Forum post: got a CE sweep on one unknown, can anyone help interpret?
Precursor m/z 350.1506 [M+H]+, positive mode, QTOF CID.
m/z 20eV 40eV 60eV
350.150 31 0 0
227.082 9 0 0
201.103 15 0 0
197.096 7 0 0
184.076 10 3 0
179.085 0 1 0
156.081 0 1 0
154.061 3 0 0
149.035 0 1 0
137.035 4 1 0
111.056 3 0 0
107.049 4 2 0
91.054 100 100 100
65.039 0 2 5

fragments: 201.103 C12H13N2O+, 184.076 C12H10NO+, 91.054 C7H7+
formula: C20H19N3O3
name: 1-[6-(benzyloxy)pyridin-3-yl]-3-[(3-hydroxyphenyl)methyl]urea
smiles: O=C(NCc1cccc(O)c1)Nc1ccc(OCc2ccccc2)nc1
